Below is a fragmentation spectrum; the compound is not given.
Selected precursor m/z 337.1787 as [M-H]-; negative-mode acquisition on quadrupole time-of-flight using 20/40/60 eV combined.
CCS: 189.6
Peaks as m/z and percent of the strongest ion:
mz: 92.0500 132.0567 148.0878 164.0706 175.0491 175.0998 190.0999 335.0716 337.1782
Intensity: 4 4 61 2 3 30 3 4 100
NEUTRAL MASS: 338.1855
PRECURSOR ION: C18H21N6O-
FRAGMENTS: 175.0998 C9H11N4-, 92.0500 C6H6N-
FORMULA: C18H22N6O
RDBE: 11
GROUPS: amide, pyridine, pyrimidine
SMILES: CC(Cc1cccnc1)NC(=O)c1cc(C(C)(C)C)n2ncnc2n1
